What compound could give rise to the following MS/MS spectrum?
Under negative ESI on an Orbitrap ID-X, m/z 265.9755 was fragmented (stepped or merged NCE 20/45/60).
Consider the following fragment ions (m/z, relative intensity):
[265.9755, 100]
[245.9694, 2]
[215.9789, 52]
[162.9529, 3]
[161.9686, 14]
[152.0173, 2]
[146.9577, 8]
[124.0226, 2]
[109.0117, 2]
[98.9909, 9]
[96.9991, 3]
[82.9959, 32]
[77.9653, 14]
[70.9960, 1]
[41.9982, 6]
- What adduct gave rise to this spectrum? [M-H]-
- Exact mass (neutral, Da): 266.9835
- What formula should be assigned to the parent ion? C8H6F2NO3S2-
- Identify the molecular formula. C8H7F2NO3S2
- rdbe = 5
- Propose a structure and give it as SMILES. O=C(NS(=O)(=O)c1cccs1)C1CC1(F)F
